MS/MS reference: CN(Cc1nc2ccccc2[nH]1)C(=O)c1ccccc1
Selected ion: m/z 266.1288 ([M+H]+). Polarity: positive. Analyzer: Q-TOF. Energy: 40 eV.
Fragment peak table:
77.039:64 104.050:14 105.034:100 131.061:95
